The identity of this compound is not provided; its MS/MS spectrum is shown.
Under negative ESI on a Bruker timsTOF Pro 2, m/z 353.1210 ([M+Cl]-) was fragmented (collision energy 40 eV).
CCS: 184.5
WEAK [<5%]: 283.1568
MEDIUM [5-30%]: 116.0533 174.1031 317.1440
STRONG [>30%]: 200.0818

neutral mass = 318.1514
formula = C16H22N4OS
smiles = O=C(NCCCc1nc2ccccc2[nH]1)N1CCCSCC1
